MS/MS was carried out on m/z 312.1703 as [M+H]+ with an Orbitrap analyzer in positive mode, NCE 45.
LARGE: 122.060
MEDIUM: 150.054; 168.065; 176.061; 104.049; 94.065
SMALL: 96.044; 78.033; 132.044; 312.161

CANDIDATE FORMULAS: C15H25ClF3N (+0.8 ppm), C18H21N3O2 (-1.1 ppm), C9H23FN7O2P (-1.5 ppm), C13H22ClN7 (+1.6 ppm), C13H21F4N3O (+3.0 ppm); 13 CHNOPSFCl formulas within 5 ppm
FORMULA: C18H21N3O2
FRAGMENTS: 150.054 C8H8NO2+, 132.044 C8H6NO+, 122.060 C7H8NO+, 104.049 C7H6N+, 96.044 C5H6NO+, 94.065 C6H8N+, 78.033 C5H4N+
SMILES: CCOc1cccnc1C(=O)N1CCC(Cc2ccncc2)C1
